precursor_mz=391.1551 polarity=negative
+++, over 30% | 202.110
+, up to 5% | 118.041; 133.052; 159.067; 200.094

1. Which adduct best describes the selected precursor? [M+HCOO]-
2. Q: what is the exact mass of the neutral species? 346.1576
3. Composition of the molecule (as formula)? C16H22N6OS
4. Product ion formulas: 202.110 C10H12N5-; 133.052 C6H5N4-; 118.041 C6H4N3-
5. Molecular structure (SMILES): CC1CC(NC(=O)N2CCC(Nc3ccc4nccn4n3)C2)CS1
6. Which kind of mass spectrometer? Bruker timsTOF Pro 2
7. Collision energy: 40 eV
8. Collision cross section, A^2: 197.1
